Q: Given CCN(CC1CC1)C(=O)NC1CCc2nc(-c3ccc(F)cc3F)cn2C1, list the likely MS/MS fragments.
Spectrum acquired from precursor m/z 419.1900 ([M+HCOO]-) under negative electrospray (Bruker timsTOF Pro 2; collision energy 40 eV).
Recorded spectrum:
**big peaks (>30%)** 231.0749 [C13H9F2N2-], 248.1015 [C13H12F2N3-], 274.0796 [C14H10F2N3O-], 373.1841 [C20H23F2N4O-]
**mid-size peaks (5-30%)** 193.0592 [C10H7F2N2-], 254.0746, 341.1251, 353.1767 [C20H22FN4O-]
**small peaks (<5%)** 82.0276, 192.0503 [C10H6F2N2-], 211.0697, 233.0533 [C12H7F2N2O-], 314.1770, 314.1938, 342.1315
CCS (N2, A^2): 208.6
